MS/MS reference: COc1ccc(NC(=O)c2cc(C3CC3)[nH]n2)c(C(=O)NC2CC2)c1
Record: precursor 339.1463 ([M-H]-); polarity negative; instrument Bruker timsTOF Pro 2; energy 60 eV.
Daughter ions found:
abundant, above 30% of base peak: 107.0376,118.0304,161.0357. less abundant, 5-30%: 65.0149,107.0613,131.0374,132.0564,133.0168,134.0252,160.0276,174.0568,189.0668,190.0751,216.0535,266.0819. low abundance, below 5%: 131.0472,160.0381,237.0660,265.0750,279.0857.
